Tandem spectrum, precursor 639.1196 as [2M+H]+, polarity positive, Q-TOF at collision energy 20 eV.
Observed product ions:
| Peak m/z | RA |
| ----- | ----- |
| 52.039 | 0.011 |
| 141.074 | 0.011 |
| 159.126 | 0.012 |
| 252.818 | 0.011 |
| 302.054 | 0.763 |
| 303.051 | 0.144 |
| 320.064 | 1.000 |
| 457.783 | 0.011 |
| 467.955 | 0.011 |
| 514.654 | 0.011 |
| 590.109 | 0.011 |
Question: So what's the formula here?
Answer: C12H17NO5S2
Question: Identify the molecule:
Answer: 2-{[(5-methanesulfonylthiophen-2-yl)formamido]methyl}pentanoic acid
Question: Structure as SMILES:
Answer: CCCC(CNC(=O)c1ccc(S(C)(=O)=O)s1)C(=O)O
